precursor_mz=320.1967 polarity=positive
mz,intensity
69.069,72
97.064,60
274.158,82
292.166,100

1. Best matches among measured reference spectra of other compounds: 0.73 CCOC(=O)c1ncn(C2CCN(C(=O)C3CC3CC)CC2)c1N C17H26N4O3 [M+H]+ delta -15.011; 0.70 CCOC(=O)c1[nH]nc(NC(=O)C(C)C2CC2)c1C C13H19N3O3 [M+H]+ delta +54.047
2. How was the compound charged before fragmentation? [M+H]+
3. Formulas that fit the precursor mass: C17H25N3O3 (-0.5 ppm), C12H26ClN7O (+2.2 ppm), C11H26N7O2P (+2.7 ppm), C16H30ClNO3 (-6.3 ppm), C13H21N9O (+7.9 ppm); 16 CHNOPSFCl formulas within 10 ppm
4. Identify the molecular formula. C17H25N3O3
5. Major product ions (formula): 292.166 C15H22N3O3+; 97.064 C6H9O+; 69.069 C5H9+
6. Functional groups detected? ester, amide, piperidine, pyrazole
7. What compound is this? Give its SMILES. CCOC(=O)c1cnn(C2CCN(C(=O)C3(C)CCC3)CC2)c1
8. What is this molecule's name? ethyl 1-[1-(1-methylcyclobutanecarbonyl)piperidin-4-yl]-1H-pyrazole-4-carboxylate
9. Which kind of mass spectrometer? Bruker timsTOF Pro 2
10. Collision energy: 20/40 eV combined
11. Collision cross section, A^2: 185.0
